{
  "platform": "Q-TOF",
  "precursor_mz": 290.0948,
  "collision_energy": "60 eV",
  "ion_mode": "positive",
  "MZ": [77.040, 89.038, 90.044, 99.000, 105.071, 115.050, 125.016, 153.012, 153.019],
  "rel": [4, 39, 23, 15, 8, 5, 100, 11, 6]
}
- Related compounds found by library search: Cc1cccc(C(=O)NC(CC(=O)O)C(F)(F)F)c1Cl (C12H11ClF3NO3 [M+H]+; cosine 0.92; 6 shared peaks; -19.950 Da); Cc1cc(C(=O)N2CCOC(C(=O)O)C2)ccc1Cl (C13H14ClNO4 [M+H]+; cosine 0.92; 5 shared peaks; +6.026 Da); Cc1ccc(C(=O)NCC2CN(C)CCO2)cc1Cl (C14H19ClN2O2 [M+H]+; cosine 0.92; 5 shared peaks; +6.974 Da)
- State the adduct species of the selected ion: [M+H-NH3]+
- Candidate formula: C16H19ClN2O2
- Peak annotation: 153.012 C8H6ClO+, 125.016 C7H6Cl+, 89.038 C7H5+
- The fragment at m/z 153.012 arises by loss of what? C8H11NO
- Do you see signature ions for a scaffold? 125.016 = chlorobenzyl, 77.040 = phenyl
- Please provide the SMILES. Cc1cc(Cl)cc(C(=O)N2CC3CCCC3C2C(N)=O)c1
